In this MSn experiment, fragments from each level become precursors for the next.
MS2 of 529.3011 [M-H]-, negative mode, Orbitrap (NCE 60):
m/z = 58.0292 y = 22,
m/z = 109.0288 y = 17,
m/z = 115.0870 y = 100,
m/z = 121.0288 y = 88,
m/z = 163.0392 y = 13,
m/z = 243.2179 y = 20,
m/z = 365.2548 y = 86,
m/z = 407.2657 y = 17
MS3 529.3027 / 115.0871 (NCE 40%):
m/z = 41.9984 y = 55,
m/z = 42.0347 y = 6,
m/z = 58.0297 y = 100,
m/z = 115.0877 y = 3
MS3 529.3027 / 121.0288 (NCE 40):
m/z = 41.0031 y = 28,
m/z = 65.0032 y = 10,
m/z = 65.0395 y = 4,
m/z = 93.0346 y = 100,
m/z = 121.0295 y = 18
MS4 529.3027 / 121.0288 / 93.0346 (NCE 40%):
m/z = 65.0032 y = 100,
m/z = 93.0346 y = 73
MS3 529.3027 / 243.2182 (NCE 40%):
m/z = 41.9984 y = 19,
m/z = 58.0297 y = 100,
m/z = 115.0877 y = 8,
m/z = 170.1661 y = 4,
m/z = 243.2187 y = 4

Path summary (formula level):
C28H41N4O6-, minus C23H30N2O5 gives C5H11N2O-
C28H41N4O6-, minus C21H36N4O4 gives C7H5O2-, minus CO gives C6H5O-
C28H41N4O6-, minus C16H14O5 gives C12H27N4O-
{"formula": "C28H42N4O6", "np_class": "Alkaloids > Ornithine alkaloids", "name": "Kukoamine B", "smiles": "C(CC(=O)N(CCCN)CCCCNCCCNC(=O)CCc1ccc(O)c(O)c1)c1ccc(O)c(O)c1", "main_family": "Solanaceae"}
